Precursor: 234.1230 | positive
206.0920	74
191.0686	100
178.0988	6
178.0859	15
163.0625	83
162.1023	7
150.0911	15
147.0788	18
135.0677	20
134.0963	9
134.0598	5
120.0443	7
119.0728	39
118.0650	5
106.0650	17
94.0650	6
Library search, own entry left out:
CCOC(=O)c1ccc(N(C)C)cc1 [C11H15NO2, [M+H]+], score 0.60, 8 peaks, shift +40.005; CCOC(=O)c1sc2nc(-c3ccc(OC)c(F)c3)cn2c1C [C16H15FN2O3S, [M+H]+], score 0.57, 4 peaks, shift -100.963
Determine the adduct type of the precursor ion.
[M+H]+
What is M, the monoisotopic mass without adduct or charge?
233.1164
What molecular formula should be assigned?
C12H15N3O2
Product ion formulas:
206.0920 C10H12N3O2+, 191.0686 C9H9N3O2+, 162.1023 C9H12N3+, 147.0788 C8H9N3+
Functional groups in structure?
carboxylic acid, pyridine, pyrazole
Predicted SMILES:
CCc1cc(C(=O)O)c2c(C)nn(CC)c2n1
Which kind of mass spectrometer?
Orbitrap ID-X
Collision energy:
NCE 60
